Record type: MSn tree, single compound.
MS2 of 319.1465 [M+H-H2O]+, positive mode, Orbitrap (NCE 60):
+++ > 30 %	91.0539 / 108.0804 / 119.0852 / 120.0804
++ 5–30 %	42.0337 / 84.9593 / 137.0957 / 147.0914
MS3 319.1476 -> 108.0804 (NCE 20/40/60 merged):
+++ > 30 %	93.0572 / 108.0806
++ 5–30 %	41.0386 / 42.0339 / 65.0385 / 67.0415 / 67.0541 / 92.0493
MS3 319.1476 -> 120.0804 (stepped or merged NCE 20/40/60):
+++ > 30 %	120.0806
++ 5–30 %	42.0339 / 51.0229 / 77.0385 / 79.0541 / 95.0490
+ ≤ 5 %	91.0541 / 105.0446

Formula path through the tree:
C17H23N2O2S+ -(C10H13NO2S)-> C7H10N+
C17H23N2O2S+ -(C9H13NO2S)-> C8H10N+
1. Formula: C17H24N2O3S
2. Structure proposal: Cc1cc(C)c(S(=O)(=O)NCCC(O)c2cccn2C)cc1C
